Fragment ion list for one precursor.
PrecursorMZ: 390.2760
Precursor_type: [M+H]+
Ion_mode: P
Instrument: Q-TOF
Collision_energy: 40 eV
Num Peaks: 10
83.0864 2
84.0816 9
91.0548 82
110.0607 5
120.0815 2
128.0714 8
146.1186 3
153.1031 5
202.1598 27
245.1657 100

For [M+H]+ the neutral molecule weighs 390.2760 - 1.0073 = 389.2687.
With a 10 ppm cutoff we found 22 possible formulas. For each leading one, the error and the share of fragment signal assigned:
C22H35N3O3 +2.3 ppm, 99%
C16H36N7O2P +4.9 ppm, 88%
C27H35NO -8.1 ppm, 52%
C18H31N9O +9.2 ppm, 95%
Note: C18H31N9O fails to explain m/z 128.0714, but C22H35N3O3 accounts for it as C6H10NO2+.
Of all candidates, C22H35N3O3 explains the product ions best (+2.3 ppm, RDBE 7).
So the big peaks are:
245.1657 C15H21N2O+, loss of C7H15NO2
202.1598 C14H20N+, loss of C8H16N2O3
153.1031 C8H13N2O+, loss of C14H23NO2
128.0714 C6H10NO2+, loss of C16H26N2O
110.0607 C6H8NO+, loss of C16H28N2O2
91.0548 C7H7+, loss of C15H29N3O3; benzyl/tropylium
84.0816 C5H10N+, loss of C17H26N2O3; tetrahydropyridinium (piperidine type)
Parts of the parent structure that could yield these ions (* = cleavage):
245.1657 *C(=O)NC1C(C)CN(Cc2ccccc2)CC1C
202.1598 *C1C(C)CN(Cc2ccccc2)CC1C
153.1031 *C(=O)NC1C(C)CN(*)CC1C
128.0714 *OC1CCN(C(*)=O)CC1
Result: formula C22H35N3O3, SMILES CC1CN(Cc2ccccc2)CC(C)C1NC(=O)N1CCC(OCCO)CC1
Isomers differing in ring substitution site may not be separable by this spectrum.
